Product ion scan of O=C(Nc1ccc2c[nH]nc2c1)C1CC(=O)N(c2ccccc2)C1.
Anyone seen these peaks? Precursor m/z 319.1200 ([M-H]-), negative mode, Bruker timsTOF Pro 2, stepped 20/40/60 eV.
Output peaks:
strong (>30%): 214.0625 [C11H8N3O2-]
medium (5-30%): 104.0510 [C7H6N-] 132.0567 [C7H6N3-] 158.0616 [C10H8NO-] 171.0430 184.0517 [C10H6N3O-] 186.0672 [C10H8N3O-] 319.1216 [C18H15N4O2-]
Collision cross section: 182.8
